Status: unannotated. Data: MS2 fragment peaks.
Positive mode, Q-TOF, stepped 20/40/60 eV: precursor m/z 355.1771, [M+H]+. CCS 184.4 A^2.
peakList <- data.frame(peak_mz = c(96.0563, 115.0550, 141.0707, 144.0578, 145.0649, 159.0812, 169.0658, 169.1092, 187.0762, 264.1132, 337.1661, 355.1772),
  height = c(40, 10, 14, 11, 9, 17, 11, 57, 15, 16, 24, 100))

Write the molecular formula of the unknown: C19H22N4O3. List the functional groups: amide; benzene ring; pyrazole. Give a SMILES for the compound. CN(C)C(=O)Cn1ccc(NC(=O)C2CC23CCOc2ccccc23)n1.
